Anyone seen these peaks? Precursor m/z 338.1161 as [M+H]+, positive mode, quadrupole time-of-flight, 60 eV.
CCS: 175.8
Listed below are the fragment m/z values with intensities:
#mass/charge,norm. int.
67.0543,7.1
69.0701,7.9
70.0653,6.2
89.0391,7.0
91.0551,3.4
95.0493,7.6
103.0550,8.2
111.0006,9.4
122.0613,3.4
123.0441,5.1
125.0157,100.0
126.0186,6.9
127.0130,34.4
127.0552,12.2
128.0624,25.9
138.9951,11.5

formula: C17H20ClNO4
groups: carboxylic acid, amide, alcohol, benzene ring, pyrrolidine, aryl chloride
smiles: OC(=O)CC1(CC(=O)N2CCC(O)C2c2ccc(Cl)cc2)CC1
